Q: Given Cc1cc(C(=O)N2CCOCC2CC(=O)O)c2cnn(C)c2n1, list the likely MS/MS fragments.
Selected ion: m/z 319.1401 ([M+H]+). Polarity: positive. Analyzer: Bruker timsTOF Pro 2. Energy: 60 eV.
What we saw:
strong (>30%): 105.0452 146.0719 [C8H8N3+] 147.0797
medium (5-30%): 78.0341 [C5H4N+] 80.0497 [C5H6N+] 92.0501 104.0499 118.0522 119.0605 120.0562 121.0760 133.0640 161.0956
weak (<5%): 77.0391
